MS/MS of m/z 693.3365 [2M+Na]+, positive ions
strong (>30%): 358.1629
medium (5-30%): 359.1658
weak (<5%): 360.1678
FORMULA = C18H25NO5
FRAGMENTS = 358.1629 C18H25NNaO5+
INSTRUMENT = Bruker timsTOF Pro 2
COLLISION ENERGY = 40 eV
CCS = 260.9
